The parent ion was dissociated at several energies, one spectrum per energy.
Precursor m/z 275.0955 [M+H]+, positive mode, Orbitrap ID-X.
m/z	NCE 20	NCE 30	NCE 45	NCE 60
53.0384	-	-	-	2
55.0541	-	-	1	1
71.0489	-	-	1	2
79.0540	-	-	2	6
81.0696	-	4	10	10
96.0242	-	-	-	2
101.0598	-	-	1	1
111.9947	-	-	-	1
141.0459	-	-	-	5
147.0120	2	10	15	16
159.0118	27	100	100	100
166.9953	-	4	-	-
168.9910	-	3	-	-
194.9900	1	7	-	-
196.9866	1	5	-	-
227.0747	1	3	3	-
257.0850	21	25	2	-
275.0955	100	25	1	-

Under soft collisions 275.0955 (C12H17ClFN2O2+) leads; under hard collisions 159.0118 (C6H5ClFN2+) leads.
Based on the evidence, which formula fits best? C12H16ClFN2O2. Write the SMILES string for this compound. OC1(CCNc2c(F)cncc2Cl)CCOCC1.
